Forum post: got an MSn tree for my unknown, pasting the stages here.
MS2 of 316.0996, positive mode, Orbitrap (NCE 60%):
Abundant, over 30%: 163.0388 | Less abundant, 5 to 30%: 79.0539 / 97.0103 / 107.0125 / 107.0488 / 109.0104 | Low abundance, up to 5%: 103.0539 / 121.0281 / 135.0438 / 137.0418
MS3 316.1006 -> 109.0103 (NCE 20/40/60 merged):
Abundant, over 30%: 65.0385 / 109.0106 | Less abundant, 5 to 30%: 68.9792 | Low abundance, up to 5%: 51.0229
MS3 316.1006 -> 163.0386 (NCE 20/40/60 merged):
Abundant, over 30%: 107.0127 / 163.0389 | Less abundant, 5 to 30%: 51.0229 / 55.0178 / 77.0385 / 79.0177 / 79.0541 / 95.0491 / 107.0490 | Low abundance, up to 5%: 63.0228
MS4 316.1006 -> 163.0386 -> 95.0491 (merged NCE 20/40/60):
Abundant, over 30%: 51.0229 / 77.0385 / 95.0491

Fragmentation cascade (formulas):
C17H18NO3S+ -(C11H13NO3)-> C6H5S+
C17H18NO3S+ -(C8H11NS)-> C9H7O3+ -(C3O2)-> C6H7O+
ADDUCT	[M+H]+
FORMULA	C17H17NO3S
SMILES	O=C(NCC1(c2ccsc2)CC1)c1cccc2c1OCCO2
